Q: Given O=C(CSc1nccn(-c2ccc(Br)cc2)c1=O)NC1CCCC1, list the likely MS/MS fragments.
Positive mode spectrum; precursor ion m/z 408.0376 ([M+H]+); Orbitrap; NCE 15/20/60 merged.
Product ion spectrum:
- tall (> 30 %): 322.9483 [C12H8BrN2O2S+]; 156.0680; 294.9536 [C11H8BrN2OS+]
- medium (5–30 %): 408.0372 [C17H19BrN3O2S+]
- short (≤ 5 %): 266.9586 [C10H8BrN2S+]; 188.0402 [C10H8N2S+]; 222.9867 [C9H8BrN2+]; 155.0602 [C10H7N2+]
